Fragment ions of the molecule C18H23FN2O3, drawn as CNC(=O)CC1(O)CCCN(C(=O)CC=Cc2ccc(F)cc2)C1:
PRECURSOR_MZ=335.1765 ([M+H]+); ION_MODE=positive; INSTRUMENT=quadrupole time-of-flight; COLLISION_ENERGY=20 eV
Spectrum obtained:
82.0660 ... 2
96.0817 ... 10
124.0764 ... 4
126.0920 ... 5
135.0609 ... 3
138.0920 ... 7
155.1186 ... 100
173.1290 ... 12
244.1148 ... 2
258.1294 ... 2
260.1450 ... 2
286.1251 ... 7
299.1561 ... 3
317.1669 ... 56
335.1775 ... 73
